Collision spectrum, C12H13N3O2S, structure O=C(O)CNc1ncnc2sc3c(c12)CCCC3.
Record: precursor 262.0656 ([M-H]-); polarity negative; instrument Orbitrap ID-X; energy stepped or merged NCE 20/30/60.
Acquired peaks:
# strong (> 30 %)
218.0750 [C11H12N3S-] 262.0649 [C12H12N3O2S-]
# medium (5–30 %)
56.9800 175.0202 [C8H5N3S-] 187.0328 [C10H7N2S-] 189.0484 [C10H9N2S-] 190.0437 [C9H8N3S-] 216.0593 [C11H10N3S-]
# weak (≤ 5 %)
57.9752 111.0017 131.0608 160.0221 [C9H6NS-] 162.0376 191.0641 [C10H11N2S-] 205.0434
